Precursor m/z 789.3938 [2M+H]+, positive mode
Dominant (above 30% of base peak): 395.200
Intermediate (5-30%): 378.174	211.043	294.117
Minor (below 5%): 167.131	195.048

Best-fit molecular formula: C20H30N2O4S. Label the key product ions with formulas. 378.174 C20H28NO4S+, 294.117 C15H20NO3S+, 211.043 C10H11O3S+. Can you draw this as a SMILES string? CC1(C)Cc2cc(S(=O)(=O)N3CCCCC3C3CC(N)CCO3)ccc2O1. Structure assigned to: 2-{1-[(2,2-dimethyl-2,3-dihydro-1-benzofuran-5-yl)sulfonyl]piperidin-2-yl}oxan-4-amine. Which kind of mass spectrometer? Bruker timsTOF Pro 2. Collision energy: stepped 20/40/60 eV. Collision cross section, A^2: 285.5.
